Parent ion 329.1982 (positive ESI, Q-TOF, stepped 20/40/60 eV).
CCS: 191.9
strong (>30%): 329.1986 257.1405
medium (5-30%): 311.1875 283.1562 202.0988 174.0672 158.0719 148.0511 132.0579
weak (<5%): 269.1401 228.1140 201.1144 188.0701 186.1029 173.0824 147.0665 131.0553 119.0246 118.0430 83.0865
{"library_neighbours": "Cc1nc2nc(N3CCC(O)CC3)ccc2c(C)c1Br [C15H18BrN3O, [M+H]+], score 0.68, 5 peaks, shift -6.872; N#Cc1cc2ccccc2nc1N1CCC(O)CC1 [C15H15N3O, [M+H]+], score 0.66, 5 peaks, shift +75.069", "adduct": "[M+H]+", "formula": "C18H24N4O2", "fragments": "311.1875 C18H23N4O+, 283.1562 C16H19N4O+, 257.1405 C14H17N4O+", "smiles": "OC1CCN(c2ccc(-c3noc(CC4CCCC4)n3)cn2)CC1"}
